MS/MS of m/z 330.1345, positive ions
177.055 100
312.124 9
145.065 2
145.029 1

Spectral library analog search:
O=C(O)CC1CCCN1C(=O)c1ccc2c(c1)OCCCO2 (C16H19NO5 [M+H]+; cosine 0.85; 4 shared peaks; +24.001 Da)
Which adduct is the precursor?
[M+H]+
Monoisotopic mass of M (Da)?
329.1263
Which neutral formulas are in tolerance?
C19H23NS2 (+0.1 ppm), C19H15N5O (-1.3 ppm), C10H21ClFN5O4 (+1.9 ppm), C18H19NO5 (+2.7 ppm), C16H21F2NO2S (+3.4 ppm); 22 CHNOPSFCl formulas within 5 ppm
Neutral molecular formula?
C18H19NO5
Can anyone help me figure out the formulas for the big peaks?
312.124 C18H18NO4+, 177.055 C10H9O3+
Double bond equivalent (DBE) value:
10
What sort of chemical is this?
Phenylpropanoids and polyketides > Cinnamic acids and derivatives > Hydroxycinnamic acids and derivatives
Functional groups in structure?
amide; phenol; alcohol; methoxy; benzene ring
In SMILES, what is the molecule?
COc1cc(C=CC(=O)NCC(O)c2ccc(O)cc2)ccc1O
Assigned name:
N-trans-Feruloyloctopamine
What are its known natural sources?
Solanum melongena, Caroxylon tetrandrum and others
Instrument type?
Orbitrap ID-X
Collision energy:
20% (normalized)
